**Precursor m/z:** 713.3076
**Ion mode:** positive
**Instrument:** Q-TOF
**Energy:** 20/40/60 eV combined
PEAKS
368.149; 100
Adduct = [2M+Na]+
Formula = C20H19N5O
Fragments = 368.149 C20H19N5NaO+
